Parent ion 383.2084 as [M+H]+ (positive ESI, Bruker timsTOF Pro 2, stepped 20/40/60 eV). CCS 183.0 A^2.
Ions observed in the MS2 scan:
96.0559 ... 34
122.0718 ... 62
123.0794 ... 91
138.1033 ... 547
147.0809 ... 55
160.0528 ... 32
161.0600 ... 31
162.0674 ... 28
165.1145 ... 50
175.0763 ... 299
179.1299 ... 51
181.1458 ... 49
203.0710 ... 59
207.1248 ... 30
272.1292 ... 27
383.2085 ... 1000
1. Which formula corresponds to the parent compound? C21H26N4O3
2. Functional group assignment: amide, methoxy, benzene ring, furan
3. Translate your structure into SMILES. COc1ccc2c(CC(=O)N3CCn4c(C(C)C)nnc4C3C)coc2c1C
